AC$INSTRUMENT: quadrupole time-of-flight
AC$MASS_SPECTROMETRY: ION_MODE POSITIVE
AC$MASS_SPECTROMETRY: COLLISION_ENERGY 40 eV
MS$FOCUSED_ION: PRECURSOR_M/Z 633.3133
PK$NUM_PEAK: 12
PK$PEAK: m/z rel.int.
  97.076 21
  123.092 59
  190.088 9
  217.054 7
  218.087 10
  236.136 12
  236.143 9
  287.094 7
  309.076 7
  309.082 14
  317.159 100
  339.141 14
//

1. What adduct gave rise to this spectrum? [2M+H]+
2. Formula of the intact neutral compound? C16H20N4O3
3. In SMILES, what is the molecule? Cc1c(C(C)NC(=O)NCc2ccc3c(c2)OCO3)cnn1C
